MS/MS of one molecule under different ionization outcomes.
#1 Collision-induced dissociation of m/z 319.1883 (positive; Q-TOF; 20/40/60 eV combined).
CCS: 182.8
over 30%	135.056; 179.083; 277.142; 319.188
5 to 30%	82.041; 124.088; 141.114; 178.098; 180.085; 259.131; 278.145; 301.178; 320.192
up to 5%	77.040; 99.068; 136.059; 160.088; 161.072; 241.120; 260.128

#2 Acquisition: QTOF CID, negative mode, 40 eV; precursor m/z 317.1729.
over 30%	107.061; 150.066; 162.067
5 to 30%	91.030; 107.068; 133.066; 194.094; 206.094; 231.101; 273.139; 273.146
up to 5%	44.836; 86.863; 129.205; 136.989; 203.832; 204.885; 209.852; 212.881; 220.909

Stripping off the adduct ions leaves 318.1810 from 319.1883 as [M+H]+, 318.1802 from 317.1729 as [M-H]-.
Formula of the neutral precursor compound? C15H22N6O2
Which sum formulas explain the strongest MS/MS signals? from the [M-H]- precursor, 273.146 C13H17N6O-; 194.094 C9H12N3O2-; 162.067 C8H8N3O-; 150.066 C7H8N3O-; 107.061 C6H7N2-
Structure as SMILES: CC1Cc2c(C(=O)NCc3ncnn3C(C)C)n[nH]c2C(C)O1
